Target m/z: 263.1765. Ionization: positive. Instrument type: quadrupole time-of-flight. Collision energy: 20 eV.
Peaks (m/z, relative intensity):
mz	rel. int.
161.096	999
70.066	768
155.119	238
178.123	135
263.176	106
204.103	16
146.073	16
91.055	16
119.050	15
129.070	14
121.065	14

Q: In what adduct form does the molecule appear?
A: [M+H]+
Q: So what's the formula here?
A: C15H22N2O2
Q: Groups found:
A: methoxy, urea, benzene ring, pyrrolidine
Q: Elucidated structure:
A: CCCNC(=O)N1CCCC1c1ccc(OC)cc1
